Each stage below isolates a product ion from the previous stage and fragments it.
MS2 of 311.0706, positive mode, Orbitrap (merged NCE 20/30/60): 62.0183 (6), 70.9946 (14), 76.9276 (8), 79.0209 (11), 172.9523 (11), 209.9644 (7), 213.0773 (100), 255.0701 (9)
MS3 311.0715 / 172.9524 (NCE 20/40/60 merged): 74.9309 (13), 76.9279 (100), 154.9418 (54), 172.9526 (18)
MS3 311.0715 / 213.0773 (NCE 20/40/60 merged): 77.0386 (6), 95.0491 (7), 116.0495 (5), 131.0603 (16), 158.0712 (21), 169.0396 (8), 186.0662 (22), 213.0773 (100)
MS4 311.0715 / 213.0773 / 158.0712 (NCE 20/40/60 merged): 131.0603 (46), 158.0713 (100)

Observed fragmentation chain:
C14H11N6OS+, minus C3H2N2S gives C11H9N4O+, minus C2HNO gives C9H8N3+
Adduct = [M+H]+
Formula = C14H10N6OS
Smiles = n1(-c2ccccc2)ncc2c(=O)n(Cc3csnn3)cnc21
